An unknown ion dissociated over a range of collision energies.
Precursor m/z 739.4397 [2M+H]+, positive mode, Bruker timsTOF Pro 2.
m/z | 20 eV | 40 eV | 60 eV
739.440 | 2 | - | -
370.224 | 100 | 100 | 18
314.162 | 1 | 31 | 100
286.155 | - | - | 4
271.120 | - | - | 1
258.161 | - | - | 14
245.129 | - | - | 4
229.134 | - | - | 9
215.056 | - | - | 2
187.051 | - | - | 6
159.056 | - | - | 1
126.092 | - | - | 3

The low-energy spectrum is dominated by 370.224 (C20H28N5O2+), the high-energy spectrum by 314.162 (C16H20N5O2+).
1. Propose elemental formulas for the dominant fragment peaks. 370.224 C20H28N5O2+, 314.162 C16H20N5O2+
2. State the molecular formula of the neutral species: C20H27N5O2
3. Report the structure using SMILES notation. CC(C)(C)n1cc(C(=O)Nc2ccc(C(=O)N3CCCCCC3)cc2)nn1
